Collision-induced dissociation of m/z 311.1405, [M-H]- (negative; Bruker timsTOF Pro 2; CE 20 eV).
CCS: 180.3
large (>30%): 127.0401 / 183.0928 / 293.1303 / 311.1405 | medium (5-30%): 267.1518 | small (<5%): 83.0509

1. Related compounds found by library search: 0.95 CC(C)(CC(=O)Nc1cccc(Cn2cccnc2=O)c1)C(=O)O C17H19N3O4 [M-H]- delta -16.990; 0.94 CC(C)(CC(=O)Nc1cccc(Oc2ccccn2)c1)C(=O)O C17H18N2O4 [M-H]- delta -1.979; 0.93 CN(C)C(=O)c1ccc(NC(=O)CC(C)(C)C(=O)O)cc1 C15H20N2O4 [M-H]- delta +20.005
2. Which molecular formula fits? C18H20N2O3
3. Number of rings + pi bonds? 10
4. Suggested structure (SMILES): c1cc(-c2ccc(C)c(NC(=O)CC(C)(C)C(=O)O)c2)ccn1
5. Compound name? 2,2-dimethyl-3-{[2-methyl-5-(pyridin-4-yl)phenyl]carbamoyl}propanoic acid
